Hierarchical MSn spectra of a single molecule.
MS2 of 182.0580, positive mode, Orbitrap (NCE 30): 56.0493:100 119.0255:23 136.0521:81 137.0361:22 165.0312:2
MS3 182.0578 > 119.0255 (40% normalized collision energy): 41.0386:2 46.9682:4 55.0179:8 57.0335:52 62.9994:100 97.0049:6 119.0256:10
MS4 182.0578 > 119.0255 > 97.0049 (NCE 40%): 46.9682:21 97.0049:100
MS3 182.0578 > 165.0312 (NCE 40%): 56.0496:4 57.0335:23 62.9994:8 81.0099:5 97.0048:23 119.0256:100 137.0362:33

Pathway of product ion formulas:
C5H13NO4P+ -(CH5NO2)-> C4H8O2P+
C5H13NO4P+ -(H3N)-> C5H10O4P+
Adduct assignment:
[M+H]+
Candidate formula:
C5H12NO4P
What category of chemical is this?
Amino acids, peptides, and analogues
Candidate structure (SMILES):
CP(=O)(O)CCC(N)C(=O)O
Which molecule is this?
Phosphinothricin
